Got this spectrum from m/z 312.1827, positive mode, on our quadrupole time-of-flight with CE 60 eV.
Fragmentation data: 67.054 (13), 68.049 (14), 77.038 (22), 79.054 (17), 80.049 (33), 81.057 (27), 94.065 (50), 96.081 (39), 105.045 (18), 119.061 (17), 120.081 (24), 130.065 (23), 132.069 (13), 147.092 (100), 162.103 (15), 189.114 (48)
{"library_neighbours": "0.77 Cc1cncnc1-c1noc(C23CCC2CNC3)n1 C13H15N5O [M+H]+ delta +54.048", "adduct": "[M+H]+", "neutral_mass": "311.1746", "candidate_formulas": "C14H22FN5O2 (-1.1 ppm), C17H21N5O (+2.6 ppm), C13H27ClFN3O2 (-6.9 ppm), C11H26ClN5O3 (+9.7 ppm); 20 CHNOPSFCl formulas within 10 ppm", "formula": "C17H21N5O", "groups": "secondary amine; pyridine; pyrrolidine", "smiles": "c1cc(-c2noc(C34CCC3CNC4)n2)ncc1N1CCCC1"}
